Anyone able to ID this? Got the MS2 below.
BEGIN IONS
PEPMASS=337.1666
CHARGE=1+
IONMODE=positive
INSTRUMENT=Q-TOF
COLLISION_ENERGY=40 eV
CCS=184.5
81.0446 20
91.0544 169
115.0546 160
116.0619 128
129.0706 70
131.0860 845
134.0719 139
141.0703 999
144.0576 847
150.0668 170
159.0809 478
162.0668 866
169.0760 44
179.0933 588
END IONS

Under [M+H]+, neutral M equals 337.1666 - 1.0073 = 336.1593 Da.
Formula: C19H20N4O2, +2.1 ppm, RDBE 12 (one of 44 candidates at 10 ppm).
Given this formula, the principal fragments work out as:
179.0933 C8H11N4O+, loss of C11H10O
162.0668 C8H8N3O+, loss of C11H13NO
144.0576 C8H6N3+, loss of C11H15NO2
141.0703 C11H9+, loss of C8H12N4O2
131.0860 C10H11+, loss of C9H10N4O2
Parts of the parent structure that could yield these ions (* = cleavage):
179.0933 *NCCc1nnc(-c2ccco2)[nH]1
162.0668 *CCc1nnc(-c2ccco2)[nH]1
131.0860 *C1CC1c1ccccc1C
What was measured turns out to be Cc1ccccc1C1CC1C(=O)NCCc1nnc(-c2ccco2)[nH]1, i.e. C19H20N4O2.
